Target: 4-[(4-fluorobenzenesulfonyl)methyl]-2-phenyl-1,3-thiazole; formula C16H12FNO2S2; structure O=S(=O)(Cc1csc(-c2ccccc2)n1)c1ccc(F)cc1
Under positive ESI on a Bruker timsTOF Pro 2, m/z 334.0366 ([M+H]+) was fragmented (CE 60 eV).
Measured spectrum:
strong (>30%): 104.050 70.995
medium (5-30%): 175.045 [C10H9NS+] 174.038 [C10H8NS+] 77.038 [C6H5+]
weak (<5%): 147.027 [C6H8FOS+]
Collision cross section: 171.5
